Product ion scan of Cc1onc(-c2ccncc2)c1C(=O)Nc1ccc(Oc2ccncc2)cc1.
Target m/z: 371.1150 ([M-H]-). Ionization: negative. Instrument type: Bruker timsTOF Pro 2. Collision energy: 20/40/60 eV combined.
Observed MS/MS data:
{"Mz": [78.0359, 82.0309, 94.0305, 104.0511, 116.0382, 117.0463, 159.0567, 211.0509, 293.0813, 371.1154],
 "y": [2, 35, 4, 7, 16, 16, 42, 6, 2, 100]}
